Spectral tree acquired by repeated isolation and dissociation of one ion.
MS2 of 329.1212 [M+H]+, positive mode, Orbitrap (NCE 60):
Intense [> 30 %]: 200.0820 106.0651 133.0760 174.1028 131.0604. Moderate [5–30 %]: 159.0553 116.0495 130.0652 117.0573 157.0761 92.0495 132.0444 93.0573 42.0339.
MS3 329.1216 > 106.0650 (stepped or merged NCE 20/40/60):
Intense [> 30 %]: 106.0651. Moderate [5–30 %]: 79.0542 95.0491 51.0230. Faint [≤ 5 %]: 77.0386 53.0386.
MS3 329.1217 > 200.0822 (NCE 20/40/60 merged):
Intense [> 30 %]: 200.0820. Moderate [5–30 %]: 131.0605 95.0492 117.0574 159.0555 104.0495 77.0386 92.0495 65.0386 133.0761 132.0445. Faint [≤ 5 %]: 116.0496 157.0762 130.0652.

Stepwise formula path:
C17H15F2N4O+ -(C6H5F2N)-> C11H10N3O+
Neutral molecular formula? C17H14F2N4O
What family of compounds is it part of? Pyrazoles
What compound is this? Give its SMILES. n1c(C)cc(NC(=O)Nc2ccc(F)c(F)c2)n1-c1ccccc1
